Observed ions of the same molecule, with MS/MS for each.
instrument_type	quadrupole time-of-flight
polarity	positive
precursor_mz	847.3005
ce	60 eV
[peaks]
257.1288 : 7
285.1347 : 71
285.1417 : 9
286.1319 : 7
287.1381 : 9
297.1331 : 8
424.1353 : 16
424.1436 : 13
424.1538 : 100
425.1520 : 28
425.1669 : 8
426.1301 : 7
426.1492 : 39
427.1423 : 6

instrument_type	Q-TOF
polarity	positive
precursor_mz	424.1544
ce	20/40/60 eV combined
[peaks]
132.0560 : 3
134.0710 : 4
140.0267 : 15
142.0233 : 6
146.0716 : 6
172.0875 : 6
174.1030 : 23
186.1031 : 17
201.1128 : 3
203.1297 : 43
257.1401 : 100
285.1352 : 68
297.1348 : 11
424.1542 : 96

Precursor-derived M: 423.1466 from 847.3005 as [2M+H]+; 423.1471 from 424.1544 as [M+H]+.
Composition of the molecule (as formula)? C22H22ClN5O2. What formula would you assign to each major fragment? from the [M+H]+ precursor, 285.1352 C15H17N4O2+; 257.1401 C14H17N4O+; 203.1297 C11H15N4+; 186.1031 C11H12N3+; 174.1030 C10H12N3+. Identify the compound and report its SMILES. C1(C(=O)N2CCCC(c3nnc4ccccn34)C2)CC(=O)N(c2cccc(Cl)c2)C1. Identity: 1-(3-chlorophenyl)-4-(3-{[1,2,4]triazolo[4,3-a]pyridin-3-yl}piperidine-1-carbonyl)pyrrolidin-2-one.
